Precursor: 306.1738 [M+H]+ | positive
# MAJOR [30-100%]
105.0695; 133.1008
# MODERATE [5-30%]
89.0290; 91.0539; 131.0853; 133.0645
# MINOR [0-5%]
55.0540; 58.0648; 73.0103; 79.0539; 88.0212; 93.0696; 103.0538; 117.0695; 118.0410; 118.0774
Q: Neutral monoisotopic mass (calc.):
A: 305.1674
Q: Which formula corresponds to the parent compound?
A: C15H23N5S
Q: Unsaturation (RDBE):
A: 7
Q: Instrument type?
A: Orbitrap ID-X
Q: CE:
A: 60% (normalized)
